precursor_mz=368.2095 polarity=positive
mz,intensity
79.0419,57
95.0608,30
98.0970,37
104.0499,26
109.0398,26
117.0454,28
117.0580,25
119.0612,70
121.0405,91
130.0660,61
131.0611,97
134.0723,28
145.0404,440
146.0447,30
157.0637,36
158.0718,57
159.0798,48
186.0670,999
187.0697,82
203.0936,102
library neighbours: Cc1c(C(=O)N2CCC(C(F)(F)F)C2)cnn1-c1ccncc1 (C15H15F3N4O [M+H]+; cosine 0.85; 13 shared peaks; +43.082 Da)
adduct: [M+H]+
formula: C20H25N5O2
precursor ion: C20H26N5O2+
smiles: Cc1c(C(=O)NC2CCN(C(=O)C3CC3)CC2C)cnn1-c1ccncc1
instrument: Bruker timsTOF Pro 2
collision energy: 60 eV
ccs: 199.5
